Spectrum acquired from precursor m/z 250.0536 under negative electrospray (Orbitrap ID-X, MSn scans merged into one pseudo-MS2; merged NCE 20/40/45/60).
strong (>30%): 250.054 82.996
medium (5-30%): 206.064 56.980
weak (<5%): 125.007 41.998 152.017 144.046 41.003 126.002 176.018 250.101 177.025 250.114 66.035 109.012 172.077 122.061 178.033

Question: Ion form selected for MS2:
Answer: [M-H]-
Question: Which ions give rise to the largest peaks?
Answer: 206.064 C11H12NOS-, 82.996 C4H3S-, 41.998 CNO-
Question: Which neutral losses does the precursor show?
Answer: CO2 (carbon dioxide) to 206.064
Question: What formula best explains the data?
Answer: C12H13NO3S
Question: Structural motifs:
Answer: carboxylic acid, amide, pyrrolidine, thiophene
Question: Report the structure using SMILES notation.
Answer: O=C(O)C1CC2CCC1N2C(=O)c1ccsc1
